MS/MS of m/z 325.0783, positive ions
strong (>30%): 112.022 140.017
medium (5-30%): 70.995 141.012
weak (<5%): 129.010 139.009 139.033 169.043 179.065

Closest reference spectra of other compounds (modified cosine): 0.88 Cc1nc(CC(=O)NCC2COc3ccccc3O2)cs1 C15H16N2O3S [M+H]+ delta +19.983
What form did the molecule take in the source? [M+H]+
Formulas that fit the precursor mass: C15H17ClN2O2S (+3.4 ppm), C16H15F2O3P (-5.1 ppm), C13H19ClFO4P (+5.2 ppm), C11H15F2N2O5P (+7.3 ppm); 93 CHNOPSFCl formulas within 10 ppm
Elemental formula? C15H17ClN2O2S
What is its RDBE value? 8
Identify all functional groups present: amide, benzene ring, thiazole, aryl chloride
Give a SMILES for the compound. Cc1nc(CC(=O)NCC(C)Oc2ccc(Cl)cc2)cs1
Instrument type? Bruker timsTOF Pro 2
Energy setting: 40 eV
Collision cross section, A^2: 169.7
